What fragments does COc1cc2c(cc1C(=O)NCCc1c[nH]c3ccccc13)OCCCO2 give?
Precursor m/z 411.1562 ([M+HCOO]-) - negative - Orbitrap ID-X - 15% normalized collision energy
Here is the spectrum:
+++ [> 30 %]: 44.998,202.086 [C12H12NO2-],365.150 [C21H21N2O4-].
